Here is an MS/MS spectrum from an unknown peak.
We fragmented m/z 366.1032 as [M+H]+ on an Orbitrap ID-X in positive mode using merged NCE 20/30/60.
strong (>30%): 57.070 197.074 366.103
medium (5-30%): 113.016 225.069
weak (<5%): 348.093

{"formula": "C17H20ClN3O2S", "smiles": "Cc1ccc(NC(=O)Cc2csc(NC(=O)C(C)(C)C)n2)cc1Cl"}
